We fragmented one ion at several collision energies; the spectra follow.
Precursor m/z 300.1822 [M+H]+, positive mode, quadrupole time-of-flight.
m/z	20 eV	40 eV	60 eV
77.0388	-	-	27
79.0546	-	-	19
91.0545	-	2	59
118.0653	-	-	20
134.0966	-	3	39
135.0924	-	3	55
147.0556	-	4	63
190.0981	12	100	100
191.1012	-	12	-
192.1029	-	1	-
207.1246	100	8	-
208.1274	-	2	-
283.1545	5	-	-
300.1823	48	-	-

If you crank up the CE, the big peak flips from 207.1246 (C10H15N4O+) to 190.0981 (C10H12N3O+).
{"fragments": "207.1246 C10H15N4O+, 190.0981 C10H12N3O+, 147.0556 C8H7N2O+, 135.0924 C8H11N2+, 134.0966 C9H12N+, 118.0653 C8H8N+, 91.0545 C7H7+, 79.0546 C6H7+", "formula": "C16H21N5O", "smiles": "NC(=O)c1cc(C2CCCN(CCc3ccccn3)C2)n[nH]1"}
